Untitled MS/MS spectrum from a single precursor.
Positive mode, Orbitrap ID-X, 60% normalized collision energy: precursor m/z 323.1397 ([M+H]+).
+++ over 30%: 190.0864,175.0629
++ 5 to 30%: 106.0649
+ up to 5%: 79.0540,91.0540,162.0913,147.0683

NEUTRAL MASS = 322.1317
PRECURSOR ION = C19H19N2O3+
FRAGMENTS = 190.0864 C11H12NO2+, 175.0629 C10H9NO2+, 106.0649 C7H8N+
FORMULA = C19H18N2O3
RDBE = 12
GROUPS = amide; methoxy; benzene ring; pyridine
SMILES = c1cccc(NC(=O)Cn2c(C)cc(=O)c3cccc(OC)c32)c1
